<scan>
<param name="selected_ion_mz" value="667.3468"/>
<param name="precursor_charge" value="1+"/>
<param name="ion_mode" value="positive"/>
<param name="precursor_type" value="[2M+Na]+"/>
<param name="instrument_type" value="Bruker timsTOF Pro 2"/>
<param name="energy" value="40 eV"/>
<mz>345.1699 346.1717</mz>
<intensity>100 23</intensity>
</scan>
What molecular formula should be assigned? C19H22N4O. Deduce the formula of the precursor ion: C38H44N8NaO2+. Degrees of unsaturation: 11.
